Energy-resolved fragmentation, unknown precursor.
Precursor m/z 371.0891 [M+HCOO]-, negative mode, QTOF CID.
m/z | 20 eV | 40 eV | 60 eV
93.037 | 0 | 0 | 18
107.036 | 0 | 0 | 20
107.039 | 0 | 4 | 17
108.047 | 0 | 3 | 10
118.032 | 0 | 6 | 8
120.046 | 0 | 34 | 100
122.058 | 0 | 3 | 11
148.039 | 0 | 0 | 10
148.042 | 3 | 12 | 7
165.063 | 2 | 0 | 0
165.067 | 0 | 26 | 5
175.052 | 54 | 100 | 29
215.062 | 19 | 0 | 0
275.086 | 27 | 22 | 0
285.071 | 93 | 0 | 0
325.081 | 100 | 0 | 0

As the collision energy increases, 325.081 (C15H15F2N2O2S-) gives way to 120.046 (C7H6NO-) as the dominant ion.
FORMULA	C15H16F2N2O2S
SMILES	O=C(CNc1ccccc1OC(F)F)NCCc1cccs1
